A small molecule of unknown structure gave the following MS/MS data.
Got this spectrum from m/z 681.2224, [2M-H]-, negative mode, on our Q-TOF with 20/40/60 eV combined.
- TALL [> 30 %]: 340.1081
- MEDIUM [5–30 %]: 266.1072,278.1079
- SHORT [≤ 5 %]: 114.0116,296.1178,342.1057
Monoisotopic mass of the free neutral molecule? 341.1142
Chemical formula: C15H20ClN3O4
Functional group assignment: carboxylic acid; amide; tertiary amine; piperazine; aryl chloride
Molecular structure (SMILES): Cn1cc(Cl)cc1C(=O)N1CCN(C2(C(=O)O)CCOC2)CC1
